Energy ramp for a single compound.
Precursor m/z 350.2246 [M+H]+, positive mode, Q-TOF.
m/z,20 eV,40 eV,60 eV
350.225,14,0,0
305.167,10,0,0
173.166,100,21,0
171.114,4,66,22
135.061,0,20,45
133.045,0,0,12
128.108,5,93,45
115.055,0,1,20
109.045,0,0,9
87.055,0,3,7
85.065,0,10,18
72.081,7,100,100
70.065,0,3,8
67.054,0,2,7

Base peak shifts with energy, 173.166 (C9H21N2O+) first, then 72.081 (C4H10N+) at the top of the ramp.
Fragments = 173.166 C9H21N2O+, 171.114 C8H15N2O2+, 135.061 C9H8F+, 133.045 C9H6F+, 128.108 C7H14NO+, 115.055 C9H7+, 85.065 C5H9O+, 72.081 C4H10N+
Formula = C19H28FN3O2
Smiles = C1CCOC1CN(CCN(C)C)C(=O)NC1CCc2c(F)cccc21
Name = 3-[2-(dimethylamino)ethyl]-1-(4-fluoro-2,3-dihydro-1H-inden-1-yl)-3-[(oxolan-2-yl)methyl]urea
